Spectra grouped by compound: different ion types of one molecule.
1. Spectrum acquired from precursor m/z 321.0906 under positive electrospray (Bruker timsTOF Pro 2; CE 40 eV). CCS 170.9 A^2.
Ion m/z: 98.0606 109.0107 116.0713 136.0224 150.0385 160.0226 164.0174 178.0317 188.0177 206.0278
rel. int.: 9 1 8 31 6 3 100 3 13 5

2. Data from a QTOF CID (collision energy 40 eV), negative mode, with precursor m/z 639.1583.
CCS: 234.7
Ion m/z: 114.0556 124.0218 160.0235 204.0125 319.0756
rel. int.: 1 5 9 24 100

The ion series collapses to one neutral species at 320.0833 from 321.0906 as [M+H]+; 320.0828 from 639.1583 as [2M-H]-.
1. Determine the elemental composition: C15H16N2O4S
2. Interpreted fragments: from the [M+H]+ precursor, 188.0177 C10H6NOS+, 164.0174 C8H6NOS+, 136.0224 C7H6NS+, 116.0713 C5H10NO2+, 98.0606 C5H8NO+
3. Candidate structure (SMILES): O=C(CC1Sc2ccccc2NC1=O)N1CCC(C(=O)O)C1
